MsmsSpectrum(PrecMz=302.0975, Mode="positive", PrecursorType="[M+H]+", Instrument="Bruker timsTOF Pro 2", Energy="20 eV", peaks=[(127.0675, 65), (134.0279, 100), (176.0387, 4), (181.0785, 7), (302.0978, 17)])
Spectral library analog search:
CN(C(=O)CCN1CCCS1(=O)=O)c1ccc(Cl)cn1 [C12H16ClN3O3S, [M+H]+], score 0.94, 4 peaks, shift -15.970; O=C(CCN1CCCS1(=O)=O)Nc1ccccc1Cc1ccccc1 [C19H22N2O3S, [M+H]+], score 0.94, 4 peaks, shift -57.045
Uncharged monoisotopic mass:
301.0896
What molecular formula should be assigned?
C12H16FN3O3S
Precursor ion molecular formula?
C12H17FN3O3S+
What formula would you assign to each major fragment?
176.0387 C6H10NO3S+, 134.0279 C4H8NO2S+, 127.0675 C6H8FN2+
Hydrogen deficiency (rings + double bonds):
6
Identify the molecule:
3-(1,1-dioxo-1lambda6,2-thiazolidin-2-yl)-N-(3-fluoropyridin-2-yl)-N-methylpropanamide
SMILES:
Fc1cccnc1N(C)C(=O)CCN1CCCS1(=O)=O
